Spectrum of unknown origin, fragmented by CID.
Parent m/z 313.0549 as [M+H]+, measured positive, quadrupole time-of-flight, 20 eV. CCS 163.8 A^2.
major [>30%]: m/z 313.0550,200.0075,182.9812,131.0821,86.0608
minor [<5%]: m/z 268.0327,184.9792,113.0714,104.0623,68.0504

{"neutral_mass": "312.0473", "precursor_ion": "C13H18BrN2O2+", "fragments": "200.0075 C8H11BrN+, 182.9812 C8H8Br+, 131.0821 C5H11N2O2+, 86.0608 C4H8NO+", "formula": "C13H17BrN2O2", "rdbe": "6", "groups": "amide; alcohol; secondary amine; benzene ring; pyrrolidine; aryl bromide", "smiles": "CC(NC(=O)C1CC(O)CN1)c1ccccc1Br"}
